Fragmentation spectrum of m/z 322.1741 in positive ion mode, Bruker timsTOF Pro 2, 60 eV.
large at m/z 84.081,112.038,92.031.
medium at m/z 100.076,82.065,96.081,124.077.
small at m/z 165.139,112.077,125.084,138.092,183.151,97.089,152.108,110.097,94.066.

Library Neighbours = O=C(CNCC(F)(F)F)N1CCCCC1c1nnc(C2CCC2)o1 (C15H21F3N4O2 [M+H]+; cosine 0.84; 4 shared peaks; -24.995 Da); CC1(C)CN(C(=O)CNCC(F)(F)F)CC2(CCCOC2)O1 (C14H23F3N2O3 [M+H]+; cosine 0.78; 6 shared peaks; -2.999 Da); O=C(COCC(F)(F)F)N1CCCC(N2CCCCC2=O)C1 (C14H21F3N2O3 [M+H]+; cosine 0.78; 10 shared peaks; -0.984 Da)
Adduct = [M+H]+
Neutral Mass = 321.1664
Candidate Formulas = C14H22F3N3O2 (+1.3 ppm), C11H24ClN7O2 (-3.7 ppm), C17H21F2N3O (+4.8 ppm), C11H23N5O6 (+6.2 ppm), C20H20FN3 (+8.4 ppm); 27 CHNOPSFCl formulas within 10 ppm
Formula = C14H22F3N3O2
Diagnostic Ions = 84.081 = tetrahydropyridinium (piperidine type)
Smiles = N(CC(=O)N1CCCC(N2CCCCC2=O)C1)CC(F)(F)F
